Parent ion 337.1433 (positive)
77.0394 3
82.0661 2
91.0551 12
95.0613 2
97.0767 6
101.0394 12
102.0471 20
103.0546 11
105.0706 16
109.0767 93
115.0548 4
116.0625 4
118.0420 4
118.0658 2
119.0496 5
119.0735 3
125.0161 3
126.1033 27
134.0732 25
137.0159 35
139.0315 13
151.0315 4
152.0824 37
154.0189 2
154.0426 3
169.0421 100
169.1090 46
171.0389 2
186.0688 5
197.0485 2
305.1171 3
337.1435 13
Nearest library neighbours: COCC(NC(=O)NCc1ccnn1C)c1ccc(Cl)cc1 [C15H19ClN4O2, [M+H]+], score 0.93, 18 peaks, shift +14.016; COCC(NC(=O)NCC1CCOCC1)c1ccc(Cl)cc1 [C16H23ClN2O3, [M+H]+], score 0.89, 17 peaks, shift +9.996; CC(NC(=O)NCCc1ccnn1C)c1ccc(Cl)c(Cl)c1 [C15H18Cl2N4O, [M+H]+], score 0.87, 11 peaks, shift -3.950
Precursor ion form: [M+H]+
Q: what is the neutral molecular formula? C16H21ClN4O2
Annotate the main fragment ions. 169.1090 C7H13N4O+; 169.0421 C9H10ClO+; 152.0824 C7H10N3O+; 137.0159 C8H6Cl+; 109.0767 C6H9N2+
Which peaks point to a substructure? 91.0551 = benzyl/tropylium
Which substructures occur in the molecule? methoxy; urea; benzene ring; pyrazole; aryl chloride
Structure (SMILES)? COCC(NC(=O)NCCc1ccnn1C)c1ccc(Cl)cc1
Q: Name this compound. 1-[1-(4-chlorophenyl)-2-methoxyethyl]-3-[2-(1-methyl-1H-pyrazol-5-yl)ethyl]urea
Instrument: Bruker timsTOF Pro 2
CE: stepped 20/40/60 eV
Collision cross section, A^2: 174.0
